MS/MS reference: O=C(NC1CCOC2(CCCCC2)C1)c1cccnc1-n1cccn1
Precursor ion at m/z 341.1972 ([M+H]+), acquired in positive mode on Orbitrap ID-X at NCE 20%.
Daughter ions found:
<peak_list>
<Peak mz="341.1981" intensity="65"/>
<Peak mz="252.1166" intensity="55"/>
<Peak mz="189.0772" intensity="258"/>
<Peak mz="172.0506" intensity="1000"/>
<Peak mz="153.1273" intensity="129"/>
<Peak mz="135.1168" intensity="76"/>
</peak_list>
